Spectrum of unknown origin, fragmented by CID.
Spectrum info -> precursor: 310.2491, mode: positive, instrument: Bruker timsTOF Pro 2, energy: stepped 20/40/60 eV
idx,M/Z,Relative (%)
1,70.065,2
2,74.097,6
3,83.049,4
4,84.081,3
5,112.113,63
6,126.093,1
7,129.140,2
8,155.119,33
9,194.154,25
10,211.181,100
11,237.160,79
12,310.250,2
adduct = [M+H]+
formula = C17H31N3O2
smiles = CC(NC(=O)NC(C)(C)C)C1CCCN(C(=O)C2CCC2)C1
name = 3-tert-butyl-1-[1-(1-cyclobutanecarbonylpiperidin-3-yl)ethyl]urea
